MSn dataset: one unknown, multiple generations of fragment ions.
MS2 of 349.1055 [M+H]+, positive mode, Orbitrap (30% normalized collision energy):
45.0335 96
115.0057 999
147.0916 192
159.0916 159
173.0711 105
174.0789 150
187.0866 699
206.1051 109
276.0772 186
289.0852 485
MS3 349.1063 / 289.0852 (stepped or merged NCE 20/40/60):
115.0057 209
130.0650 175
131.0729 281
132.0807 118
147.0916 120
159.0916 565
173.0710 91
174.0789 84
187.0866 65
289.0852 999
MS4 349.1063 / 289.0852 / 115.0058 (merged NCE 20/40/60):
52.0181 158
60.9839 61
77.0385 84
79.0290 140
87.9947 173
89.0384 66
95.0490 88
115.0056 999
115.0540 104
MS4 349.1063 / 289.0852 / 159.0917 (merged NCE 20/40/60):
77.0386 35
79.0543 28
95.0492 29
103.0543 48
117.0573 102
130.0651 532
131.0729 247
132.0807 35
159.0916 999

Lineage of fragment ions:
C16H18ClN4O3+, minus C2H4O2 gives C14H14ClN4O+, minus C10H10N2O gives C4H4ClN2+
C16H18ClN4O3+, minus C2H4O2 gives C14H14ClN4O+, minus C4H3ClN2O gives C10H11N2+
FORMULA	C16H17ClN4O3
SMILES	COCC(=O)N1CCc2cc(NC(=O)Cn3cc(Cl)cn3)ccc21
